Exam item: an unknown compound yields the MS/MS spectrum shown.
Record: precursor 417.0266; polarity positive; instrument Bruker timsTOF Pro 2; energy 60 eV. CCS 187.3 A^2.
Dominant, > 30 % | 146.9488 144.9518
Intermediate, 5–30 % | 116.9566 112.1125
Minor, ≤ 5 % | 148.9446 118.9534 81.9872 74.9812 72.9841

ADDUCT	[M+H]+
NEUTRAL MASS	416.0187
PRECURSOR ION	C17H19Cl2N2O2S2+
FRAGMENTS	116.9566 C4H2ClS+; 112.1125 C7H14N+
FORMULA	C17H18Cl2N2O2S2
RDBE	9
GROUPS	amide, piperidine, thiophene, aryl chloride
SMILES	c1cc(Cl)c(C(=O)NCCC2CCN(C(=O)c3sccc3Cl)CC2)s1
